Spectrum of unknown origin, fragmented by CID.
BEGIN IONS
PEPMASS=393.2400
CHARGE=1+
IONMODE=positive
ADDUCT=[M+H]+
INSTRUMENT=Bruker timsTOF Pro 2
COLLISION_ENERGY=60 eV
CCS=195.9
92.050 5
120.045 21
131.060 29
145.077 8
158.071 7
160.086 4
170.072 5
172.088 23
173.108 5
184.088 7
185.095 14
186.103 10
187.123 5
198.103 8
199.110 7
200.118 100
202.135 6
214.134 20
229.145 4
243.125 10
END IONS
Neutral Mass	392.2325
Formula	C22H28N6O
Groups	amide, tertiary amine, aniline nitrogen, pyridine, pyrrolidine, pyrimidine
Smiles	CN1CC(c2ccnc(N3CCCC3)n2)C2(C1)CN(C(=O)Cc1ccncc1)C2
Name	1-{6-methyl-8-[2-(pyrrolidin-1-yl)pyrimidin-4-yl]-2,6-diazaspiro[3.4]octan-2-yl}-2-(pyridin-4-yl)ethan-1-one
